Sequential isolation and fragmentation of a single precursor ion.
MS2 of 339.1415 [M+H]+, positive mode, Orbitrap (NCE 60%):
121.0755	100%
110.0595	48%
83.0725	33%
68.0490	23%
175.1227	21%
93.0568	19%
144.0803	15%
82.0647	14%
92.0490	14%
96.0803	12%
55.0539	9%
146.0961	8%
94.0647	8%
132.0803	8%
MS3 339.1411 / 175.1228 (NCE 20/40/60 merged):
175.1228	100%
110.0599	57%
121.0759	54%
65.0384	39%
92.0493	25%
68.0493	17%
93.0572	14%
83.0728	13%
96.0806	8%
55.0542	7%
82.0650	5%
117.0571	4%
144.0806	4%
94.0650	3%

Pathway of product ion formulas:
C16H18F3N4O+, minus C5H3F3N2O gives C11H15N2+
formula	C16H17F3N4O
smiles	c1cccc(CN2CCC(Oc3nccc(C(F)(F)F)n3)CC2)n1
